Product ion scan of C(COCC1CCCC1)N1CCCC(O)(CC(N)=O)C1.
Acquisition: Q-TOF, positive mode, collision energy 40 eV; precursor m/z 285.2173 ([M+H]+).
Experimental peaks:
high | 140.108, 222.186
mid | 83.085, 96.081, 122.097, 124.076, 124.112, 126.092, 139.087, 167.119, 185.130, 267.207
CCS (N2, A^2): 169.9
